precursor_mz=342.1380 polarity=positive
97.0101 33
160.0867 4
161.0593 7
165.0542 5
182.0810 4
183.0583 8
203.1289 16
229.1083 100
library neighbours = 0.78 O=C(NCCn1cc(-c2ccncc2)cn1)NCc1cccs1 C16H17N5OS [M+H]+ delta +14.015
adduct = [M+H]+
candidate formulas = C17H19N5OS (-0.9 ppm), C9H23N7O3S2 (+1.0 ppm), C9H21ClFN9S (-1.7 ppm), C14H26ClFNO3P (-4.6 ppm), C12H14F3N9 (-5.0 ppm); 27 CHNOPSFCl formulas within 5 ppm
formula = C17H19N5OS
fragments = 229.1083 C12H13N4O+, 203.1289 C11H15N4+, 97.0101 C5H5S+
smiles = Cc1cc(-c2cccnc2)nn1CCNC(=O)NCc1cccs1
instrument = Orbitrap ID-X
collision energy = NCE 30%
